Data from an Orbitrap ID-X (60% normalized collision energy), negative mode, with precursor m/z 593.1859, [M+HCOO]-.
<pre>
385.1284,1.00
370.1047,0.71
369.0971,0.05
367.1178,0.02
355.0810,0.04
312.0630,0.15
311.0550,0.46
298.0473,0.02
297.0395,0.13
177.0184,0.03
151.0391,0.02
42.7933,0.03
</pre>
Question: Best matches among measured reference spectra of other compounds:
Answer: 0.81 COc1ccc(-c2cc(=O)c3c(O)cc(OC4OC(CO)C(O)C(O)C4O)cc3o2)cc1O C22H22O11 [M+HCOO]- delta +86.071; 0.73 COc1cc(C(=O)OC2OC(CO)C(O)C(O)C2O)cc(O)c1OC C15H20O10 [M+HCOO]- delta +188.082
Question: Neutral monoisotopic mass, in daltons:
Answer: 548.1894
Question: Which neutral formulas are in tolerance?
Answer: C17H33ClF4N4O9 (+0.9 ppm), C25H22F6N8 (+1.0 ppm), C27H32O12 (-3.1 ppm), C22H29N8O7P (-3.6 ppm); 277 CHNOPSFCl formulas within 5 ppm
Question: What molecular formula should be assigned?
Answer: C27H32O12
Question: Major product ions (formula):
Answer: 385.1284 C21H21O7-, 370.1047 C20H18O7-, 369.0971 C20H17O7-, 355.0810 C19H15O7-, 312.0630 C17H12O6-, 311.0550 C17H11O6-, 297.0395 C16H9O6-
Question: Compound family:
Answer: Flavonoids
Question: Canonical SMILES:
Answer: COc1ccc(-c2oc3c(CCC(C)(C)O)c(OC4OC(CO)C(O)C(O)C4O)cc(O)c3c(=O)c2O)cc1
Question: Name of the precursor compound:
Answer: Maohuoside A
